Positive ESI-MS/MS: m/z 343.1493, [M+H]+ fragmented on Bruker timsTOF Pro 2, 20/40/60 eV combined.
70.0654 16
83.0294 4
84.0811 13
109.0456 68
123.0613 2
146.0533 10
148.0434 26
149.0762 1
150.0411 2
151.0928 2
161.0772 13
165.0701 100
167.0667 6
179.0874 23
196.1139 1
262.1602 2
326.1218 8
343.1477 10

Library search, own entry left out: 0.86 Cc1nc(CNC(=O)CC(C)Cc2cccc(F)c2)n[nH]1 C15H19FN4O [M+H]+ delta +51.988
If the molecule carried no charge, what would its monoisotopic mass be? 342.1413
Q: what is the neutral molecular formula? C16H23FN2O3S
Give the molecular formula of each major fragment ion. 326.1218 C16H21FNO3S+, 179.0874 C11H12FO+, 161.0772 C11H10F+, 148.0434 C5H10NO2S+, 146.0533 C10H7F+, 109.0456 C7H6F+, 84.0811 C5H10N+, 70.0654 C4H8N+
List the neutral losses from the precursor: H3N (ammonia) to 326.1218
SMILES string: CC(CC(=O)N1CCCC1CS(N)(=O)=O)Cc1cccc(F)c1
